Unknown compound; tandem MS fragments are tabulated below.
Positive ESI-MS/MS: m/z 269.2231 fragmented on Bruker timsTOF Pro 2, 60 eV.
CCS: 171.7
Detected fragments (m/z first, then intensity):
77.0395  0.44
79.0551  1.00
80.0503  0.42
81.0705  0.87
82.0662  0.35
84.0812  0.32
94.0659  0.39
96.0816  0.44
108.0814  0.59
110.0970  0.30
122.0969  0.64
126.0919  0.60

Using [M+H]+, the arithmetic 269.2231 - 1.0073 gives 268.2158 Da for M.
My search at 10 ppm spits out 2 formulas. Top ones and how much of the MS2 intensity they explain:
C15H28N2O2 +2.8 ppm, 93%
C8H25FN8O +8.5 ppm, 0%
C15H28N2O2 accounts for the largest share of fragment intensity and is selected (+2.8 ppm, RDBE 3).
Fragment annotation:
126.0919 C7H12NO+, loss of C8H17NO
122.0969 C8H12N+, loss of C7H17NO2
108.0814 C7H10N+, loss of C8H19NO2
81.0705 C6H9+, loss of C9H20N2O2
79.0551 C6H7+, loss of C9H22N2O2
Assign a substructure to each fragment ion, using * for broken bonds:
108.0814 *CC1CCCN(C*)C1
81.0705 *CC1CCCC1
Output: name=2-[1-(3-cyclopentyl-2-hydroxypropyl)piperidin-3-yl]acetamide; formula=C15H28N2O2; smiles=C1(CC(N)=O)CCCN(CC(O)CC2CCCC2)C1
Positional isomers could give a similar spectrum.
